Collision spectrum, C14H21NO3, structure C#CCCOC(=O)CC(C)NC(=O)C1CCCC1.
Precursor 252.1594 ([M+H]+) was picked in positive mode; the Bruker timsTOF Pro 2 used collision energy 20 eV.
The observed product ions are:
69.070	45
86.060	24
97.065	39
114.092	7
140.108	51
156.103	100
182.119	95
252.161	7
